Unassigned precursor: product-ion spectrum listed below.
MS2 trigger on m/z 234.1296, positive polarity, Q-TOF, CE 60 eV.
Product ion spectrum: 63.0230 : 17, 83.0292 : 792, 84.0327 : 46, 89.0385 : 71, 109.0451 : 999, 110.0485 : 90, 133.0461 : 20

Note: [M+H-NH3]+ assumed; M = 234.1296 + 16.0193 = 250.1489 Da.
The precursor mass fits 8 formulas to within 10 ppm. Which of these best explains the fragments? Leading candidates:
C11H20F2N2O2 -1.6 ppm, 40%
C14H19FN2O +2.9 ppm, 93%
C7H16F2N8 +9.1 ppm, 90%
Top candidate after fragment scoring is C14H19FN2O at +2.9 ppm with RDBE 6.
Subformula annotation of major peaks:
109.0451 C7H6F+, loss of C7H11NO; fluorobenzyl
89.0385 C7H5+, loss of C7H12FNO
Cleavage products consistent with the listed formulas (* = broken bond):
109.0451 *Cc1cccc(F)c1
89.0385 *Cc1cccc(*)c1
The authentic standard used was 4-amino-N-cyclopropyl-N-[(3-fluorophenyl)methyl]butanamide, C14H19FN2O, SMILES NCCCC(=O)N(Cc1cccc(F)c1)C1CC1.
